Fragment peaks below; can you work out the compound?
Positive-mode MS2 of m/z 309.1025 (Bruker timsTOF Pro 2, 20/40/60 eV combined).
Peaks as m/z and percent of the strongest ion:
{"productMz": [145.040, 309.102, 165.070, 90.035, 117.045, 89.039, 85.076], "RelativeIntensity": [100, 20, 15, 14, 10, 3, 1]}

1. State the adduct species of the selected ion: [M+H]+
2. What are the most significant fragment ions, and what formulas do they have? 145.040 C8H5N2O+, 117.045 C7H5N2+
3. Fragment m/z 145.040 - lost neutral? C5H12N2O2S
4. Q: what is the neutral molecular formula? C13H16N4O3S
5. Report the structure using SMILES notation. CS(=O)(=O)N1CCN(C(=O)c2n[nH]c3ccccc23)CC1
